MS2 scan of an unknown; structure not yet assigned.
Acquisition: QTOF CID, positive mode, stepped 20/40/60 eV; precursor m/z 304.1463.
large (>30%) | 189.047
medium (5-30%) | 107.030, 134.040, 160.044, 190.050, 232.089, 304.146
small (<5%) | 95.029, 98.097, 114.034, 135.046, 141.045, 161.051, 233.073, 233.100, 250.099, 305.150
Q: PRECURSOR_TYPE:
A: [M+H]+
Q: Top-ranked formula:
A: C16H18FN3O2
Q: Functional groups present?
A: amide, benzene ring, morpholine, pyrazole, aryl fluoride
Q: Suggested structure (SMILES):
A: C1C(CC)OCCN1C(=O)c1ccn(-c2ccc(F)cc2)n1
